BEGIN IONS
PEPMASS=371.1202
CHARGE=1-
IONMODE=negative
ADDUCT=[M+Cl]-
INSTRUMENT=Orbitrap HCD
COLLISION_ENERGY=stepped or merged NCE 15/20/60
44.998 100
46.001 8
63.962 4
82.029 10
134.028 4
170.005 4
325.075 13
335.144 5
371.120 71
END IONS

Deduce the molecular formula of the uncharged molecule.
C17H24N2O3S
Best-matching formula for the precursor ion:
C17H24ClN2O3S-
Any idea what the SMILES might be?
O=C(NC(c1ccccc1)C1CCCC1)N1CCS(=O)(=O)CC1
